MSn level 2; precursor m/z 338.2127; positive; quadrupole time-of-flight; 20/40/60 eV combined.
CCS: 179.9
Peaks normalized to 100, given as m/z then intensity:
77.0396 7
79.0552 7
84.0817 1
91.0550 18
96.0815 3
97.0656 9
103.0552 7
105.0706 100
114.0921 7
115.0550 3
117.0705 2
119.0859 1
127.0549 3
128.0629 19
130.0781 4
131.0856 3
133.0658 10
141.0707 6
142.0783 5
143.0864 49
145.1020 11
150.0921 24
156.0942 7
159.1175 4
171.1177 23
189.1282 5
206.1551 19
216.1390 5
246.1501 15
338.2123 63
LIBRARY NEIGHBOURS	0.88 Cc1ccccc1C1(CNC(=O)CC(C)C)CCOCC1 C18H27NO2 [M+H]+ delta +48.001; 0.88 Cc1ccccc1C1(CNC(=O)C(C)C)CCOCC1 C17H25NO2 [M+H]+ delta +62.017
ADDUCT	[M+H]+
FORMULA	C22H27NO2
FRAGMENTS	246.1501 C15H20NO2+; 206.1551 C13H20NO+; 171.1177 C13H15+; 150.0921 C9H12NO+; 143.0864 C11H11+; 128.0629 C10H8+; 105.0706 C8H9+; 91.0550 C7H7+
SMILES	Cc1ccccc1C1(CNC(=O)CCc2ccccc2)CCOCC1
